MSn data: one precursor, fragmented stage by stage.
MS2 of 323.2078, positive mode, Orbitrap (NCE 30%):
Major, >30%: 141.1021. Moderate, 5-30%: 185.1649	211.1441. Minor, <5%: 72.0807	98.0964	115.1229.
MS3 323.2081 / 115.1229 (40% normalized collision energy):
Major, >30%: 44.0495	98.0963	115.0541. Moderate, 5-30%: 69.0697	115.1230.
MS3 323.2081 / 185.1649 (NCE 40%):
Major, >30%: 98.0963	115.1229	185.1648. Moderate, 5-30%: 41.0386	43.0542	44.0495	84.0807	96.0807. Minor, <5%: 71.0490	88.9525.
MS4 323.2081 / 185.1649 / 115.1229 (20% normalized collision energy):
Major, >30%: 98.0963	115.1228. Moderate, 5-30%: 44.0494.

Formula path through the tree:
C16H27N4O3+, minus C10H12N2O3 gives C6H15N2+
C16H27N4O3+, minus C6H6N2O2 gives C10H21N2O+, minus C4H6O gives C6H15N2+
- Ionized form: [M+H]+
- Predicted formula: C16H26N4O3
- Give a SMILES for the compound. Cc1noc(C)c1NC(=O)N1CCCC(CNC(=O)C(C)C)C1
